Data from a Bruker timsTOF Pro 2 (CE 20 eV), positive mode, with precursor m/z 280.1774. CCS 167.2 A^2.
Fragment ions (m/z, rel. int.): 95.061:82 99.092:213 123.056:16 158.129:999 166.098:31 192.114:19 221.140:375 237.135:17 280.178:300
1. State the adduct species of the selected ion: [M+H]+
2. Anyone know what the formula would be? C13H21N5O2
3. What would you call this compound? N-methyl-2-{4-[2-(1-methyl-1H-pyrazol-4-yl)acetyl]piperazin-1-yl}acetamide
4. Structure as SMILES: CNC(=O)CN1CCN(C(=O)Cc2cnn(C)c2)CC1
